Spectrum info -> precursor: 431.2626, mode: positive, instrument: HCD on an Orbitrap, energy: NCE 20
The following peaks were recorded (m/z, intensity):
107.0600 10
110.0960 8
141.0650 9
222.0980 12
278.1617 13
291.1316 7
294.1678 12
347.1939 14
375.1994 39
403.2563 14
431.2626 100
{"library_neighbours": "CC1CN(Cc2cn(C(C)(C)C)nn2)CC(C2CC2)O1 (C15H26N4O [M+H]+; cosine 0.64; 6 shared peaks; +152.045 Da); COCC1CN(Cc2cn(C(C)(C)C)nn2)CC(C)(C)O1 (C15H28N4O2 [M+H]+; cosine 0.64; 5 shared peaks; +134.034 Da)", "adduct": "[M+H]+", "formula": "C19H30N10O2", "precursor_ion": "C19H31N10O2+", "fragments": "375.1994 C15H23N10O2+, 294.1678 C12H20N7O2+, 107.0600 C6H7N2+", "name": "BTTAA", "smiles": "CC(C)(C)n1cc(CN(Cc2cn(CC(=O)O)nn2)Cc2cn(C(C)(C)C)nn2)nn1"}
